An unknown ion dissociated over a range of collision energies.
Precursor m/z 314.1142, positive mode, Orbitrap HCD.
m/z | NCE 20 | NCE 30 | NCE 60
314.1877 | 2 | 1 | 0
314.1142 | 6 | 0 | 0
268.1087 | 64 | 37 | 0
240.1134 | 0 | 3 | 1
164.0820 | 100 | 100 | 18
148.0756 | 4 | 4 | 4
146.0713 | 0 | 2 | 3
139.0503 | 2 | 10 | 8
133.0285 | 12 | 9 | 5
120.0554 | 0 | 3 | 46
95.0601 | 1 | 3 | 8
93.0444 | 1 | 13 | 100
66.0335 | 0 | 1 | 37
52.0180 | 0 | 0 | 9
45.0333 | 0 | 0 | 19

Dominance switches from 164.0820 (C8H10N3O+) to 93.0444 (C5H5N2+) across the collision energy range.
Precursor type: [M+H]+. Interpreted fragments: 268.1087 C15H14N3O2+, 164.0820 C8H10N3O+, 133.0285 C8H5O2+, 120.0554 C6H6N3+, 93.0444 C5H5N2+, 45.0333 C2H5O+. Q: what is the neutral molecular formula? C16H15N3O4. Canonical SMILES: N1(C(=O)c2cc(C)ncn2)CCOc2ccccc2C1C(=O)O. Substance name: 4-(6-methylpyrimidine-4-carbonyl)-2,3,4,5-tetrahydro-1,4-benzoxazepine-5-carboxylic acid.
